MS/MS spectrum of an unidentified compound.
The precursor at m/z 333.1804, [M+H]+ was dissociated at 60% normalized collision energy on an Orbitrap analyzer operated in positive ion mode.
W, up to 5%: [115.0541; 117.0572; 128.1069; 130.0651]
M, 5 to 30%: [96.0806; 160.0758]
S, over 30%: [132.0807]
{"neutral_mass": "332.1736", "precursor_ion": "C18H25N2O4+", "formula": "C18H24N2O4", "rdbe": "8", "smiles": "COCC1(O)CCN(C(=O)CN2C(=O)CCc3ccccc32)CC1"}
